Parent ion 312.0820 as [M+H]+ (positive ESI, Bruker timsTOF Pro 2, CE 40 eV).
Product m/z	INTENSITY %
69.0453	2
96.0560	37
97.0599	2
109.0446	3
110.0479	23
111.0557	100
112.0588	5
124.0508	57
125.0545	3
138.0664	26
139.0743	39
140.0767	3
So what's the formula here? C13H14FN3O3S. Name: 3-fluoro-N-(5-methoxypyrimidin-2-yl)-N,2-dimethylbenzene-1-sulfonamide. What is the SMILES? COc1cnc(N(C)S(=O)(=O)c2cccc(F)c2C)nc1.
